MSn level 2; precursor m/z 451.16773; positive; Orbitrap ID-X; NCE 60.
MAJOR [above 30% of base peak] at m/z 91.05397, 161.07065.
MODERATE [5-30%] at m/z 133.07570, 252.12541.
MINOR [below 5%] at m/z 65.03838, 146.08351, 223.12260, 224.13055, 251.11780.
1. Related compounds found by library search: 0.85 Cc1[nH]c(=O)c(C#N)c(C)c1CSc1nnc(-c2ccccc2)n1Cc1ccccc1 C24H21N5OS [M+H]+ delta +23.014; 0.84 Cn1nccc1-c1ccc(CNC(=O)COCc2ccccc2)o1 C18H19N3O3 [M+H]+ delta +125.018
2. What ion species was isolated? [M+H]+
3. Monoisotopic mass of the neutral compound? 450.1613
4. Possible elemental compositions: C25H26N2O4S (-1.9 ppm), C33H22O2 (-3.4 ppm), C15H30O15 (+4.4 ppm); 127 CHNOPSFCl formulas within 5 ppm
5. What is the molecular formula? C25H26N2O4S
6. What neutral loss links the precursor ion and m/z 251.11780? C9H12O3S
7. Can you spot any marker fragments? 91.05397 = benzyl/tropylium
8. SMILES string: CCOc1ccc(C)cc1S(=O)(=O)Nc1ccc2c(c1)CCC(=O)N2Cc1ccccc1
